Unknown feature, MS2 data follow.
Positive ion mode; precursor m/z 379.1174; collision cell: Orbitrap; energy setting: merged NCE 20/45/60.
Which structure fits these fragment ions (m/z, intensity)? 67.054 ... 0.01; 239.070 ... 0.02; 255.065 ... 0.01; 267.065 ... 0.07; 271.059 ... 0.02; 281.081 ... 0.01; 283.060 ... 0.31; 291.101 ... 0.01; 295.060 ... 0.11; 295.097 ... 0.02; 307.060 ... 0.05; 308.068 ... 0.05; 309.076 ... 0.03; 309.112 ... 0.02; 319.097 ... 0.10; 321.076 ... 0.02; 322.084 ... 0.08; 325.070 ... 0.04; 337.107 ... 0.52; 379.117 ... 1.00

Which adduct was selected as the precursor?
[M+H]+
Anyone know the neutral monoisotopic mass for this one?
378.1103
Assigned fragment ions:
337.107 C20H17O5+; 322.084 C19H14O5+; 319.097 C20H15O4+; 295.060 C17H11O5+; 283.060 C16H11O5+
Elemental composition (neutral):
C22H18O6
Groups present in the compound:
ester; phenol; benzene ring
Which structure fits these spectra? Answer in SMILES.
CC(=O)Oc1ccc(-c2coc3cc4c(c(O)c3c2=O)C=CC(C)(C)O4)cc1
Name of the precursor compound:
Alpinumisoflavone acetate
